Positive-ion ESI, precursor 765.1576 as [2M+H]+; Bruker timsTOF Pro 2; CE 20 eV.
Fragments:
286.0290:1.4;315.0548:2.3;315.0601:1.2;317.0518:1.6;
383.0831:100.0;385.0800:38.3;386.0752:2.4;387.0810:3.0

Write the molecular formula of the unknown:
C17H19ClN2O4S
Give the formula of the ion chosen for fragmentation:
C34H39Cl2N4O8S2+
